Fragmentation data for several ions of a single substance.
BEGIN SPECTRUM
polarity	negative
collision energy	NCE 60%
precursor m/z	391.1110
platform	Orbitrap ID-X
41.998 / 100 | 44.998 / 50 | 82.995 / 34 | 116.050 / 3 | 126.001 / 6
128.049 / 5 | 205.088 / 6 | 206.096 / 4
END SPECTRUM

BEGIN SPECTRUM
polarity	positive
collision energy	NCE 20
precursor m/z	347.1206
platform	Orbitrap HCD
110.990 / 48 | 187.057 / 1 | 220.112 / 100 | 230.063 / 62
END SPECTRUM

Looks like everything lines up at 346.1128 from 391.1110 as [M+HCOO]-; 346.1133 from 347.1206 as [M+H]+ neutral.
- Molecular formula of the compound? C21H18N2OS
- What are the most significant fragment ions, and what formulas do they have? from the [M+H]+ precursor, 230.063 C13H12NOS+; 220.112 C16H14N+; 110.990 C5H3OS+
- SMILES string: O=C(NCC(c1ccccc1)c1c[nH]c2ccccc12)c1cccs1
